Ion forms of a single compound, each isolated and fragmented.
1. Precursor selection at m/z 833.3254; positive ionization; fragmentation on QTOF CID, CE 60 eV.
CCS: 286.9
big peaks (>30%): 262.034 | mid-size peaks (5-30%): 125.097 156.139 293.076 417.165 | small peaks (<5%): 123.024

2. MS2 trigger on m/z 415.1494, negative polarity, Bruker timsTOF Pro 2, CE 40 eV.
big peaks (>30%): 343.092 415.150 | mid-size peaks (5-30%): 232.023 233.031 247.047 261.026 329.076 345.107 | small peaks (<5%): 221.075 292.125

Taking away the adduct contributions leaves 416.1591 from 833.3254 as [2M+H]+, 416.1567 from 415.1494 as [M-H]-.
{"formula": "C22H25FN2O3S", "fragments": "from the [M-H]- precursor, 345.107 C18H18FN2O2S-; 343.092 C18H16FN2O2S-; 329.076 C17H14FN2O2S-; 261.026 C13H8FNO2S-; 233.031 C12H8FNOS-", "smiles": "Cc1cc(NC(=O)c2cccc(F)c2)sc1C(=O)N(C)C1C2CCOC2C1(C)C"}
